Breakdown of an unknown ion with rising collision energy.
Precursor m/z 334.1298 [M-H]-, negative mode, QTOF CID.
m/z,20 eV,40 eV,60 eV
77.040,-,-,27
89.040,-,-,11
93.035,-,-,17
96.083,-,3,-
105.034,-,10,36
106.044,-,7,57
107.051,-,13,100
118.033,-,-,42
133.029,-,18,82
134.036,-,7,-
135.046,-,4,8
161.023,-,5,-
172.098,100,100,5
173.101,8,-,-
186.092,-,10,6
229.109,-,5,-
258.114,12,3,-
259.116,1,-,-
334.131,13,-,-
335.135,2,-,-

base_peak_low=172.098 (C8H14NO3-); base_peak_high=107.051 (C7H7O-)
Question: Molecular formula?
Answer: C17H21NO6
Question: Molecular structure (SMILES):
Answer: COCC1(C(=O)O)CCCN(C(=O)Cc2ccc3c(c2)OCO3)C1
